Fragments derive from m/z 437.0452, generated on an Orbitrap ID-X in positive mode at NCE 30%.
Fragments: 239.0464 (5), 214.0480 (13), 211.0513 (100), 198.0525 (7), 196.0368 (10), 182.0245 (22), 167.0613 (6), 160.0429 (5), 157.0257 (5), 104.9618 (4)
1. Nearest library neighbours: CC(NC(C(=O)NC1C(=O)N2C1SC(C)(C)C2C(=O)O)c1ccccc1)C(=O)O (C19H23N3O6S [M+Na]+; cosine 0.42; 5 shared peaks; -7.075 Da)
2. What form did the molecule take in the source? [M+Na]+
3. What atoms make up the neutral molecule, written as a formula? C16H18N2O7S2
4. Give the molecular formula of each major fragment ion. 239.0464 C8H12N2NaO3S+; 211.0513 C7H12N2NaO2S+; 198.0525 C10H9NNaO2+; 196.0368 C10H7NNaO2+; 182.0245 C6H9NNaO2S+; 167.0613 C6H12N2NaS+; 160.0429 C6H10NO2S+; 104.9618 H2NaO3S+
5. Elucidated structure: CC1(C)SC2C(NC(=O)C(c3ccccc3)S(=O)(=O)O)C(=O)N2C1C(=O)O
6. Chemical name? Sulbenicillin
